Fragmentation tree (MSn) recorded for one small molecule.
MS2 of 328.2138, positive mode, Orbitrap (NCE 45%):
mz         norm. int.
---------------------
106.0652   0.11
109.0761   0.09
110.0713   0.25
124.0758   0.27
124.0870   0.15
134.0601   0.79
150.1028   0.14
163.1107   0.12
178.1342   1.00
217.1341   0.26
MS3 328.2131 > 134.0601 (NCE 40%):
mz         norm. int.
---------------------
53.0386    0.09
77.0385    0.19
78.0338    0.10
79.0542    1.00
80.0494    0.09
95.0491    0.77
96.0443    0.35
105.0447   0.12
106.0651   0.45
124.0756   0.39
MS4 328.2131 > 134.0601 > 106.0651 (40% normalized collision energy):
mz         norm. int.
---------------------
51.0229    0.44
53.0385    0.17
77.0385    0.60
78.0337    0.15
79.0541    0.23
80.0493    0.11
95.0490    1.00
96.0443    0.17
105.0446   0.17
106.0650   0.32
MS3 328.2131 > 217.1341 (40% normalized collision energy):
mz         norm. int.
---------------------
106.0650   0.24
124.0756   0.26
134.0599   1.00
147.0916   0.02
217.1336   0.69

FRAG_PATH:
C18H26N5O+ -(C10H18N4)-> C8H8NO+ -(CO)-> C7H8N+
C18H26N5O+ -(C5H9N3)-> C13H17N2O+
- Precursor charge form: [M+H]+
- Identify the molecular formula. C18H25N5O
- What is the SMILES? Cc1cc(N2CCCC(NC(=O)c3cncc(CC)c3)C2)n(C)n1
